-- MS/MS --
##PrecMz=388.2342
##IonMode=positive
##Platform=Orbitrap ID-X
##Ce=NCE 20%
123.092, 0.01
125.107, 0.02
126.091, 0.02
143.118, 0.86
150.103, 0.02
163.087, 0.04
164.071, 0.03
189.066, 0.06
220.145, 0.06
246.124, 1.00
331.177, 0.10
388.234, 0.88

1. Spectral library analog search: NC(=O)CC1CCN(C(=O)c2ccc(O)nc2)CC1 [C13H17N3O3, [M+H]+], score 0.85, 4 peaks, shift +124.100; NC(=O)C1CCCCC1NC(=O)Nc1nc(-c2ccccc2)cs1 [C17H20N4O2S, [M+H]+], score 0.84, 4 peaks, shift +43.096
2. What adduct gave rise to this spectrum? [M+H]+
3. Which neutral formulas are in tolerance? C16H34FNO8 (+0.2 ppm), C20H29N5O3 (-0.3 ppm), C16H33F3N3O2P (+1.7 ppm), C15H32F3N5OS (-2.7 ppm), C17H36ClF2N3S (-4.5 ppm); 23 CHNOPSFCl formulas within 5 ppm
4. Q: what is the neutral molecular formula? C20H29N5O3
5. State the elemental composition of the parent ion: C20H30N5O3+
6. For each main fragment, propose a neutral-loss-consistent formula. 331.177 C17H23N4O3+; 246.124 C13H16N3O2+; 143.118 C7H15N2O+
7. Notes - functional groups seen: amide, lactam, piperidine, imidazole
8. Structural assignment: C(N)(=O)CC1CCCN(C(=O)C2CCC(=O)N(C3CC3)C2c2cncn2C)C1
